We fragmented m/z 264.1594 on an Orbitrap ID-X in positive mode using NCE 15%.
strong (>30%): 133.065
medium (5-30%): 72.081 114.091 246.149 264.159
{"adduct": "[M+H]+", "neutral_mass": "263.1521", "precursor_ion": "C15H22NO3+", "fragments": "133.065 C9H9O+; 114.091 C6H12NO+; 72.081 C4H10N+", "formula": "C15H21NO3", "rdbe": "6", "groups": "carboxylic acid, amide, benzene ring", "smiles": "OC(=O)CCN(C(=O)c1ccc(CC)cc1)C(C)C"}
